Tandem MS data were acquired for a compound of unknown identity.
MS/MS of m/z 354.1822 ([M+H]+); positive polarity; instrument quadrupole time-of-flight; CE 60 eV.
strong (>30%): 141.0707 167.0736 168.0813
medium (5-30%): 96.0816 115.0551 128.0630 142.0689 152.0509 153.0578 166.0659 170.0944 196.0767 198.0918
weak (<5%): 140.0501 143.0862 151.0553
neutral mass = 353.1739
formula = C20H23N3O3
groups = amide, alcohol, benzene ring, pyridine, piperidine
smiles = Cc1ccc(-c2cncc(C(=O)N3CCCC(O)(CC(N)=O)C3)c2)cc1
name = 2-{3-hydroxy-1-[5-(4-methylphenyl)pyridine-3-carbonyl]piperidin-3-yl}acetamide
